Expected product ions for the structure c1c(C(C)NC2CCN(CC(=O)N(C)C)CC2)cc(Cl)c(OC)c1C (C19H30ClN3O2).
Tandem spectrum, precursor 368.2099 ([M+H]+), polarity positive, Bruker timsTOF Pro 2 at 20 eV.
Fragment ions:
intermediate at m/z 368.2102 [C19H31ClN3O2+] / 169.1341 [C9H17N2O+].
dominant at m/z 186.1604 [C9H20N3O+] / 183.0575 [C10H12ClO+].
Collision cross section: 190.2
